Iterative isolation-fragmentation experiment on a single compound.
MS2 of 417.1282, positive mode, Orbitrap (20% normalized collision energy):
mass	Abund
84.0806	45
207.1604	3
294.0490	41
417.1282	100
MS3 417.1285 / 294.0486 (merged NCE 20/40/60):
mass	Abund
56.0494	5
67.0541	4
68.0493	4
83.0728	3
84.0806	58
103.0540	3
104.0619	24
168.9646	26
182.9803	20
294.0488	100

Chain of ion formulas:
C20H26BrN4O+, minus C6H9N3 gives C14H17BrNO+
Precursor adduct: [M+H]+. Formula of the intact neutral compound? C20H25BrN4O. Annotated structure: Cc1cnc(N(C)C2CCCN(C(=O)CCc3ccccc3Br)C2)nc1.
